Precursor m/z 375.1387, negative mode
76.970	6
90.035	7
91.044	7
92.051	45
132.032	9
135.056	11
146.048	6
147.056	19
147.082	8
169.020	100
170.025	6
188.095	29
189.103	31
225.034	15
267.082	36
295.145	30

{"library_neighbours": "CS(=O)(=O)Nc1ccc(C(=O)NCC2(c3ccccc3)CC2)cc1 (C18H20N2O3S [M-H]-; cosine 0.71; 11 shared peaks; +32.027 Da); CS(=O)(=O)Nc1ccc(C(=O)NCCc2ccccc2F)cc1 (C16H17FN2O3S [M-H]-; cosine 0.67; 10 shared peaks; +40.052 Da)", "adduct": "[M-H]-", "candidate_formulas": "C10H26FN6O4PS (+0.5 ppm), C19H24N2O4S (+0.8 ppm), C16H22F6O3 (-3.6 ppm); 107 CHNOPSFCl formulas within 10 ppm", "formula": "C19H24N2O4S", "precursor_ion": "C19H23N2O4S-", "fragments": "295.145 C18H19N2O2-, 267.082 C12H15N2O3S-, 189.103 C11H13N2O-, 169.020 C7H7NO2S-, 92.051 C6H6N-", "smiles": "c1(CC(C)(CO)CNC(=O)c2ccc(NS(C)(=O)=O)cc2)ccccc1", "name": "N-(2-benzyl-3-hydroxy-2-methylpropyl)-4-methanesulfonamidobenzamide", "instrument": "Bruker timsTOF Pro 2", "collision_energy": "60 eV", "ccs": "201.1"}
